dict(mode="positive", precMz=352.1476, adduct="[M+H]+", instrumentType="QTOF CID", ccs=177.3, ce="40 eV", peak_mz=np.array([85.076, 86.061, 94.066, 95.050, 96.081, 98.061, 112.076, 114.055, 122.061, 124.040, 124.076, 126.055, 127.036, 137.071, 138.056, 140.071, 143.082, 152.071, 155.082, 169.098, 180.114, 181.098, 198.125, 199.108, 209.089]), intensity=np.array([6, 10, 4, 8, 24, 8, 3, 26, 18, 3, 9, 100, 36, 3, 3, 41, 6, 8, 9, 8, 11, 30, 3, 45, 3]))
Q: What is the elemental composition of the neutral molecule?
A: C17H19F2N3O3
Q: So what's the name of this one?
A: 1-{1-[2-(2,5-difluorophenyl)acetyl]azetidin-3-yl}-N-methyl-5-oxopyrrolidine-3-carboxamide
Q: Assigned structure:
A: C(=O)(Cc1cc(F)ccc1F)N1CC(N2CC(C(=O)NC)CC2=O)C1
